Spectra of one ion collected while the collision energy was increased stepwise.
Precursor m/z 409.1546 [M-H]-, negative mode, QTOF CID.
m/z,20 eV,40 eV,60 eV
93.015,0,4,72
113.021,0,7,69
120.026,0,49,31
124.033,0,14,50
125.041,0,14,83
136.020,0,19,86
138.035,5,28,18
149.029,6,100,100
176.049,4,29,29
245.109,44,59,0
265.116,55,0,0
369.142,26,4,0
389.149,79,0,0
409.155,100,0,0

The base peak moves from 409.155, C21H21F4N2O2-, at the lowest energy to 149.029, C8H4FNO-, at the highest.
Q: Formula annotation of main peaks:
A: 389.149 C21H20F3N2O2-; 369.142 C21H19F2N2O2-; 265.116 C14H15F2N2O-; 149.029 C8H4FNO-; 120.026 C7H3FN-; 113.021 C6H3F2-; 93.015 C6H2F-
Q: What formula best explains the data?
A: C21H22F4N2O2
Q: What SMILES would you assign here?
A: N(Cc1ccc(F)cc1F)C(=O)C(C)(C)CCC(=O)NCc1ccc(F)cc1F
Q: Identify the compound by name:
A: N,N'-bis[(2,4-difluorophenyl)methyl]-2,2-dimethylpentanediamide
